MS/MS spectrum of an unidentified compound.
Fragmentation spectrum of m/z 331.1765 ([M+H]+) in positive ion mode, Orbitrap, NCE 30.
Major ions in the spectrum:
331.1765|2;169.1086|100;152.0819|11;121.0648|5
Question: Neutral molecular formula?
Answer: C17H22N4O3
Question: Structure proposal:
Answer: COc1ccccc1CCC(=O)NCc1nnc2n1CCOCC2
